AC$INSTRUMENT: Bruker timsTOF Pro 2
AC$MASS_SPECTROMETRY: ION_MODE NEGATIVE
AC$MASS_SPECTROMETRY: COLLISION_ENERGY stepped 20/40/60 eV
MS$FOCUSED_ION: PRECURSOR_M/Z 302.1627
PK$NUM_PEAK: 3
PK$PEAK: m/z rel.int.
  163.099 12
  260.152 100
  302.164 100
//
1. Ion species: [M-H]-
2. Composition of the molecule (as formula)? C15H21N5O2
3. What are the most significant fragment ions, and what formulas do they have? 260.152 C13H18N5O-, 163.099 C8H11N4-
4. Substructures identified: amide; pyrrolidine; pyrimidine
5. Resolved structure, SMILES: CC(=O)N1CCC(C(=O)Nc2cncnc2N2CCCC2)C1
